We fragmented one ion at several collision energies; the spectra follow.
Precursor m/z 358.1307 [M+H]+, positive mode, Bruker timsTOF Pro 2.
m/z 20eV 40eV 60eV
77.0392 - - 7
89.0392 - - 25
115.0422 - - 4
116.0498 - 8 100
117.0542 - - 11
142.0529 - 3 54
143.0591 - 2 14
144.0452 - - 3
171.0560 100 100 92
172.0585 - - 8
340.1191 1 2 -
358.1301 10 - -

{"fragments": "171.0560 C10H7N2O+, 142.0529 C9H6N2+", "formula": "C20H15N5O2", "smiles": "O=C(Nc1ccc(Oc2ncccn2)cc1)c1ccn(-c2ccccc2)n1"}
